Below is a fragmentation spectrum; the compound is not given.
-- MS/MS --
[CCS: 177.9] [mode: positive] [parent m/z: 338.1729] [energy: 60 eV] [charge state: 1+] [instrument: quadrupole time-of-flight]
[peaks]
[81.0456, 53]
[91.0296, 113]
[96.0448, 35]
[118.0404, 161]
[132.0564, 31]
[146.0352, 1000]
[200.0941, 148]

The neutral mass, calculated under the [M+H]+ assumption, is 338.1729 - 1.0073 = 337.1656 Da.
10 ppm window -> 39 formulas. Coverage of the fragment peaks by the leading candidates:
C14H28NO6P +0.6 ppm, 100%
C17H19N7O +1.5 ppm, 100%
C14H20FN7O2 -1.9 ppm, 100%
C16H23N3O5 +5.5 ppm, 100%
Tie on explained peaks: C17H19N7O vs C16H23N3O5. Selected C17H19N7O at +1.5 ppm, RDBE 12.
Sub-formulas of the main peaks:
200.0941 C10H10N5+, loss of C7H10N2O
146.0352 C7H4N3O+, loss of C10H16N4
118.0404 C6H4N3+, loss of C11H16N4O
91.0296 C5H3N2+, loss of C12H17N5O
81.0456 C4H5N2+, loss of C13H15N5O
Final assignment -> N-methyl-1-{pyrazolo[1,5-a]pyrimidine-2-carbonyl}-N-[(pyrimidin-2-yl)methyl]pyrrolidin-3-amine, C17H19N7O, CN(Cc1ncccn1)C1CCN(C(=O)c2cc3ncccn3n2)C1
